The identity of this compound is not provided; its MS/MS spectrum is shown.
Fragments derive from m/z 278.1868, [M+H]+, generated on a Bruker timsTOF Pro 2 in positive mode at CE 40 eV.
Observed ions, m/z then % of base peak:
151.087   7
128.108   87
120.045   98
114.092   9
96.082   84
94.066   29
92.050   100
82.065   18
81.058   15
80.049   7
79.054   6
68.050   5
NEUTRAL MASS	277.1790
PRECURSOR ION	C15H24N3O2+
FORMULA	C15H23N3O2
RDBE	6
SMILES	COC1CC(CN(C)C(=O)c2cccnc2C)N(C)C1
